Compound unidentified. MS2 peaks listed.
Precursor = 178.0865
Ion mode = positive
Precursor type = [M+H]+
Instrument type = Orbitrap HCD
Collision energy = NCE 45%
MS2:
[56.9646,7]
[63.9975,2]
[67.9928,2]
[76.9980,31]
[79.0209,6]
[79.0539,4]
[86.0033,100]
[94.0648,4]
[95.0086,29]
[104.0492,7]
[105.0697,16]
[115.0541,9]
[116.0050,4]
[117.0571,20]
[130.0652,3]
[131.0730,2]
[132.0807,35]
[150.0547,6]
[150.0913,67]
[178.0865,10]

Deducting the [M+H]+ adduct from the precursor gives 178.0865 - 1.0073 = 177.0792 Da.
C10H11NO2 (+1.4 ppm, RDBE 6) is the single formula within the 5 ppm limit.
Which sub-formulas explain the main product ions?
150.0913 C9H12NO+, loss of carbon monoxide (CO)
150.0547 C8H8NO2+, loss of ethylene (C2H4)
132.0807 C9H10N+, loss of formic acid (or H2O + CO) (CH2O2)
117.0571 C8H7N+, loss of C2H5O2
115.0541 C9H7+, loss of CH5NO2
104.0492 C7H6N+, loss of C3H6O2
94.0648 C6H8N+, loss of C4H4O2
Fragment-to-structure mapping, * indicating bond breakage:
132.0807 *c1ccc2c(n1)CCCC2
All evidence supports C10H11NO2 with the connectivity O=C(O)c1ccc2c(n1)CCCC2.
